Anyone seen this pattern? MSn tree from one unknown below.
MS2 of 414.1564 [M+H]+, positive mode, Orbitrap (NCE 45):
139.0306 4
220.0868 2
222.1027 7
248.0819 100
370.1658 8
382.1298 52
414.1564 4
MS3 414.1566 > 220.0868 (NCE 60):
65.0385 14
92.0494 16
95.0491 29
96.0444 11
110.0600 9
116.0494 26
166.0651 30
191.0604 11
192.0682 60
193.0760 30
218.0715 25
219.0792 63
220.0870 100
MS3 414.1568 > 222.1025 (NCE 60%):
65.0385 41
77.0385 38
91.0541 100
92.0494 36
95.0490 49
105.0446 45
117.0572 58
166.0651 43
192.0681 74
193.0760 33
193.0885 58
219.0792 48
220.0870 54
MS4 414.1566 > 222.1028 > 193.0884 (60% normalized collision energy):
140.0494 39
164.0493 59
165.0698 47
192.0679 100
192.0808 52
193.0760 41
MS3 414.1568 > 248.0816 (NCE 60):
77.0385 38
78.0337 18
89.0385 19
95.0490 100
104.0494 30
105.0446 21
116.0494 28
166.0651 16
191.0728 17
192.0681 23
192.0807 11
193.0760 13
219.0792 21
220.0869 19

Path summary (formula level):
C23H20N5O3+ -(C9H10N2O3)-> C14H10N3+
C23H20N5O3+ -(C9H8N2O3)-> C14H12N3+ -(HN2)-> C14H11N+
C23H20N5O3+ -(C8H10N2O2)-> C15H10N3O+
FORMULA	C23H19N5O3
SMILES	COC(=O)Nc1ccc(NC(=O)c2cn(-c3ccccc3)nc2-c2cccnc2)cc1
